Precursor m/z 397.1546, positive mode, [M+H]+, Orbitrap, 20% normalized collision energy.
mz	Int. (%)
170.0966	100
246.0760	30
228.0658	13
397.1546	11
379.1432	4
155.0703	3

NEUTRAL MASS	396.1474
CANDIDATE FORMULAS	C25H20N2O3 (-0.2 ppm), C14H22F6N2O4 (-2.7 ppm), C13H23F2N6O4P (-3.3 ppm), C25H23ClF2 (+4.3 ppm), C16H26ClF5O3 (-4.4 ppm); 70 CHNOPSFCl formulas within 5 ppm
FORMULA	C25H20N2O3
FRAGMENTS	379.1432 C25H19N2O2+, 228.0658 C13H10NO3+, 170.0966 C12H12N+
NEUTRAL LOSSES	H2O (water) to 379.1432
SMILES	O=C(Nc1ccccc1-c1ccccc1)c1c(O)c2cccc3c2n(c1=O)CCC3
